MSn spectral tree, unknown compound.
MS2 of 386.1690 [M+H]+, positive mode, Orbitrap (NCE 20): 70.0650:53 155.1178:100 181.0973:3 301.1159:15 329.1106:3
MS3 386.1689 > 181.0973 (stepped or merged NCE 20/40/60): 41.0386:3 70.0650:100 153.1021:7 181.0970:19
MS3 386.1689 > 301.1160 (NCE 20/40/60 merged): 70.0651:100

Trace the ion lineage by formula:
C18H23F3N3O3+ -(C9H10F3NO)-> C9H13N2O2+
C18H23F3N3O3+ -(C4H7NO)-> C14H16F3N2O2+
Question: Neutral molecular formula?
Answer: C18H22F3N3O3
Question: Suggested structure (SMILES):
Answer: O=C(NC1CC1)C1CCCN1C(=O)NCCc1ccc(OC(F)(F)F)cc1
